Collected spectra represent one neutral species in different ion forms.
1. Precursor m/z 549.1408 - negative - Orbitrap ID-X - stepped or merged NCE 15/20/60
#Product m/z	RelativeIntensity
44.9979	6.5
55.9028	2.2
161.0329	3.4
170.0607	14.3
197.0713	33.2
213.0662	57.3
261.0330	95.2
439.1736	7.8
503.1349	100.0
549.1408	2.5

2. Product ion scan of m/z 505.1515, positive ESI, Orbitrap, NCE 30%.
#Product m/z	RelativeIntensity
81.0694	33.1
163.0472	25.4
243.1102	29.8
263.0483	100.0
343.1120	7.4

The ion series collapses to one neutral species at 504.1426 from 549.1408 as [M+HCOO]-, 504.1442 from 505.1515 as [M+H]+.
{"formula": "C24H23F3N4O3S", "fragments": "from the [M+H]+ precursor, 263.0483 C12H11N2O3S+, 243.1102 C12H14F3N2+, 163.0472 C6H6F3N2+, 81.0694 C6H9+", "smiles": "NC(=O)c1cc(-c2ccc(S(=O)(=O)C3CCC(Nc4ccc(C(F)(F)F)cn4)CC3)cc2)ccn1", "name": "CCR6 inhibitor 1"}
